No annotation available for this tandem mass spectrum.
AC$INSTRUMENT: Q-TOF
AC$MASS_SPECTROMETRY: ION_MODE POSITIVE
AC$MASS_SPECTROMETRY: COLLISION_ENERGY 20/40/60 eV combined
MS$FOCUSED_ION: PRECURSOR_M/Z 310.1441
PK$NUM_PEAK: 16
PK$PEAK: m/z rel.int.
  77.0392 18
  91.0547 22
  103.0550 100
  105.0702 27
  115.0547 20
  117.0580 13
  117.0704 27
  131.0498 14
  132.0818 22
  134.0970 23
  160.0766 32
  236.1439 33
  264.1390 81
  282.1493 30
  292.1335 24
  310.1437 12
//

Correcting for [M+H]+, the parent compound comes out at 310.1441 - 1.0073 = 309.1368 Da.
We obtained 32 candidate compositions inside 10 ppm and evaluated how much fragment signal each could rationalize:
C19H19NO3 +1.1 ppm, 100%
C16H20FNO4 -2.6 ppm, 100%
C13H20N5O2P +4.4 ppm, 100%
C12H16FN7O2 +6.1 ppm, 100%
C17H16FN5 -7.0 ppm, 86%
Tied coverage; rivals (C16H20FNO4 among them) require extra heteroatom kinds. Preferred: C19H19NO3, +1.1 ppm, RDBE 11.
Assigned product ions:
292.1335 C19H18NO2+, loss of water (H2O)
282.1493 C18H20NO2+, loss of carbon monoxide (CO)
264.1390 C18H18NO+, loss of formic acid (or H2O + CO) (CH2O2)
236.1439 C17H18N+, loss of C2H2O3
160.0766 C10H10NO+, loss of C9H10O2
134.0970 C9H12N+, loss of C10H8O3
117.0704 C9H9+, loss of C10H11NO3
105.0702 C8H9+, loss of C11H11NO3
103.0550 C8H7+, loss of C11H13NO3
Substructure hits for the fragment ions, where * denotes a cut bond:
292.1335 *C(=O)C(C)(CNC(=O)C1Cc2ccccc21)c1ccccc1
264.1390 *C(C)(CNC(=O)C1Cc2ccccc21)c1ccccc1
160.0766 *CNC(=O)C1Cc2ccccc21
134.0970 *NCC(*)(C)c1ccccc1
Here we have 3-({bicyclo[4.2.0]octa-1,3,5-trien-7-yl}formamido)-2-methyl-2-phenylpropanoic acid, C19H19NO3, whose SMILES is CC(CNC(=O)C1Cc2ccccc21)(C(=O)O)c1ccccc1.
